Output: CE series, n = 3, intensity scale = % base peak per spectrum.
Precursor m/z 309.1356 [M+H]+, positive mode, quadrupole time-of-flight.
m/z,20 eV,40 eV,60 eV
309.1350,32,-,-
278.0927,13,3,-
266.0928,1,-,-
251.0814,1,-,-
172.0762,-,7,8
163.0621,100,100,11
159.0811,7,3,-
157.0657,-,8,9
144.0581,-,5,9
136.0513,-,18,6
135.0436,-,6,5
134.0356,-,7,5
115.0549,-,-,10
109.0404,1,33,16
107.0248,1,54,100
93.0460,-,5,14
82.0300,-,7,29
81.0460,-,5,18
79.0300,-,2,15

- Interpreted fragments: 278.0927 C16H12N3O2+; 163.0621 C7H7N4O+; 136.0513 C6H6N3O+; 115.0549 C9H7+
- Proposed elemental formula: C17H16N4O2
- In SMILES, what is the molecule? Cc1noc2ncnc(N3CC=C(c4ccc(O)cc4)CC3)c12
